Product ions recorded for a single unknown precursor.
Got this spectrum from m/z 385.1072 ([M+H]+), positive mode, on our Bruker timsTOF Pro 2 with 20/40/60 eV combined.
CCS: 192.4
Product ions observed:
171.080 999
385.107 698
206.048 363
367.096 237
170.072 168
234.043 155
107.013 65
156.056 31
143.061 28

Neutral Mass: 384.0989
Precursor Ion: C19H18ClN4O3+
Fragments: 367.096 C19H16ClN4O2+; 234.043 C11H9ClN3O+; 206.048 C10H9ClN3+; 170.072 C10H8N3+; 156.056 C9H6N3+; 107.013 C6H3O2+
Neutral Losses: H2O (water) to 367.096
Formula: C19H17ClN4O3
Rdbe: 13
Groups: amide, benzene ring, pyridine, pyrazole, aryl chloride
Smiles: Cc1cc(C)n(-c2ccc(Cl)c(C(=O)Nc3ccc4c(c3)OCCO4)n2)n1
Name: 3-chloro-N-(2,3-dihydro-1,4-benzodioxin-6-yl)-6-(3,5-dimethyl-1H-pyrazol-1-yl)pyridine-2-carboxamide
